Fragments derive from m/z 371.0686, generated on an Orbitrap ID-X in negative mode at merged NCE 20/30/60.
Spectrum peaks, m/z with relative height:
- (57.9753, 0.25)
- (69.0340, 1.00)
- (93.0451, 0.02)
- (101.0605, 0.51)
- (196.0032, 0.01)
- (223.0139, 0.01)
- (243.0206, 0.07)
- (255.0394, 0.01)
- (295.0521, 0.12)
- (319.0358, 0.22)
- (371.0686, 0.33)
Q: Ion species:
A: [M-H]-
Q: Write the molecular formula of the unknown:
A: C16H15F3N2O3S
Q: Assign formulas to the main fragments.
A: 319.0358 C15H9F2N2O2S-, 295.0521 C14H10F3N2S-, 243.0206 C10H6F3N2S-, 101.0605 C5H9O2-, 69.0340 C4H5O-
Q: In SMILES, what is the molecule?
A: CCC(C(=O)Nc1nc(-c2c(F)cc(F)cc2F)c(C)s1)C(=O)OC
